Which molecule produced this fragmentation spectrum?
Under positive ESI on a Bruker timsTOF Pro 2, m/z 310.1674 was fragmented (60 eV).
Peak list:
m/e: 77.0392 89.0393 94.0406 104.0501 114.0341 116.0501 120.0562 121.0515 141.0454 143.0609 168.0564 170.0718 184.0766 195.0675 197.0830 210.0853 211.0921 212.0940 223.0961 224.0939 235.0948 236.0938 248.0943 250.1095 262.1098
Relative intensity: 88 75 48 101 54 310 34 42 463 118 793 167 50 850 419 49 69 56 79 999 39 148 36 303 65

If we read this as [M+H]+, the neutral should be 310.1674 - 1.0073 = 309.1601 Da.
10 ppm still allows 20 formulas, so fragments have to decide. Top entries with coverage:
C14H28FNOS2 +1.6 ppm, 53%
C17H19N5O +3.8 ppm, 94%
C13H24FNO6 +4.4 ppm, 51%
C9H23N7O3S +5.9 ppm, 72%
C16H23NO5 +8.1 ppm, 46%
best_formula=C17H19N5O ppm_error=+3.8 rdbe=11
Identify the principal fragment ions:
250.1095 C14H12N5+, loss of C3H8O
236.0938 C13H10N5+, loss of C4H10O
224.0939 C12H10N5+, loss of C5H10O
197.0830 C11H9N4+, loss of C6H11NO
195.0675 C11H7N4+, loss of C6H13NO
Taken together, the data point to COC1CCN(c2ncnc3c2ncn3-c2ccccc2)CC1 (C17H19N5O).
